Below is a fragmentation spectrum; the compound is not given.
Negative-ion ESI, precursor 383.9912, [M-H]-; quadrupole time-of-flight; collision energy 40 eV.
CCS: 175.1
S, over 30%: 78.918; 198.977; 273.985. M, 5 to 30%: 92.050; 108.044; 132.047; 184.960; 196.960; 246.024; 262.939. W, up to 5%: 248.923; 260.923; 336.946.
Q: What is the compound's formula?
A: C15H16BrNO4S
Q: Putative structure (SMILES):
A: COc1ccccc1NS(=O)(=O)c1cc(Br)c(C)cc1OC
Q: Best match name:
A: 5-bromo-2-methoxy-N-(2-methoxyphenyl)-4-methylbenzene-1-sulfonamide
